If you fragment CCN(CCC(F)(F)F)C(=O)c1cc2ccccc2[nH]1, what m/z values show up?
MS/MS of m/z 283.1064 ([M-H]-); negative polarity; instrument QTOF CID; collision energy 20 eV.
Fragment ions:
116.0508:15 162.0365:5 187.0880:100 194.0476:3 195.0554:4 223.0876:18 243.0938:17 283.1051:5
CCS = 161.1
